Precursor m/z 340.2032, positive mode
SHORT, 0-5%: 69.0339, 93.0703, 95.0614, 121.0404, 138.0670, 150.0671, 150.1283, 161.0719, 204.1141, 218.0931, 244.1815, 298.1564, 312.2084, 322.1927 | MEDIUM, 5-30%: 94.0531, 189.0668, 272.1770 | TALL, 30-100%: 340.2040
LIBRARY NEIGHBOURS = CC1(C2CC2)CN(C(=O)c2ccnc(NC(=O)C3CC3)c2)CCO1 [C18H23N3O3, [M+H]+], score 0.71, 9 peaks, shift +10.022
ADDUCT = [M+H]+
CANDIDATE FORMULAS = C20H25N3O2 (+3.7 ppm), C25H25N (-8.2 ppm), C14H30FN3O3S (-9.6 ppm); 27 CHNOPSFCl formulas within 10 ppm
FORMULA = C20H25N3O2
FRAGMENTS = 312.2084 C19H26N3O+; 272.1770 C16H22N3O+; 189.0668 C10H9N2O2+; 161.0719 C9H9N2O+; 94.0531 C5H6N2+
SMILES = O=C(Nc1cc(C(=O)N2CC(C3CC3)CC2C2CC2)ccn1)C1CC1
NAME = rac-N-{4-[(2R,4S)-2,4-dicyclopropylpyrrolidine-1-carbonyl]pyridin-2-yl}cyclopropanecarboxamide
INSTRUMENT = Bruker timsTOF Pro 2
COLLISION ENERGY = 20/40/60 eV combined
CCS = 194.0
